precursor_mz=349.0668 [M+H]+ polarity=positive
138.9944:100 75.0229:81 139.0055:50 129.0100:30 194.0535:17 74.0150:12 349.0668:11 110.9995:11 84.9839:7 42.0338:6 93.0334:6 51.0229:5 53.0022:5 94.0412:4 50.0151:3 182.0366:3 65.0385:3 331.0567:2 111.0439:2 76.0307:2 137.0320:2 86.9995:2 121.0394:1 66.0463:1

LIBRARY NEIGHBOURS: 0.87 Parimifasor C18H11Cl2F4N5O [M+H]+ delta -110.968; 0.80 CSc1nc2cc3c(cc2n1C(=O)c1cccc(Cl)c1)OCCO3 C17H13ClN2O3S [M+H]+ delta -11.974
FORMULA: C13H12ClF3N4O2
PRECURSOR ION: C13H13ClF3N4O2+
FRAGMENTS: 194.0535 C6H7F3N3O+, 182.0366 C9H9ClNO+, 138.9944 C7H4ClO+, 110.9995 C6H4Cl+, 75.0229 C6H3+, 53.0022 C3HO+, 42.0338 C2H4N+
RDBE: 8
SMILES: c1ccc(Cl)c(C(=O)NCCn2nc(C(F)(F)F)n(C)c2=O)c1
INSTRUMENT: Orbitrap ID-X, MSn scans merged into one pseudo-MS2
COLLISION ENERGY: merged NCE 20/30/40/60
